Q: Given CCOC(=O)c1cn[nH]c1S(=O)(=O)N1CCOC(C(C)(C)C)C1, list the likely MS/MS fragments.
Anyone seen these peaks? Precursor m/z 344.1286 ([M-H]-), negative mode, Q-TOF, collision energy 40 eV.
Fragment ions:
• 344.1298,42
• 316.0974,11
• 272.1079,3
• 202.0054,2
• 139.0514,4
• 137.0358,100
• 112.0400,4
• 109.0049,6
• 94.0173,9
• 93.0095,10
CCS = 182.4
